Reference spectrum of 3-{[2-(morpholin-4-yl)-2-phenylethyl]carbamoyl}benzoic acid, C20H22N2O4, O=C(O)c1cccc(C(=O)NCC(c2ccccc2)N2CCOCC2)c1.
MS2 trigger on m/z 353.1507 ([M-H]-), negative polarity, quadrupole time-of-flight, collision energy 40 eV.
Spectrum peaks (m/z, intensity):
120.045 -> 100 C7H6NO-, 118.066 -> 76 C8H8N-, 116.051 -> 25 C8H6N-, 134.060 -> 13 C8H8NO-, 309.163 -> 11 C19H21N2O2-, 132.080 -> 10 C9H10N-, 102.034 -> 8 C7H4N-, 222.094 -> 6 C15H12NO-
CCS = 192.1
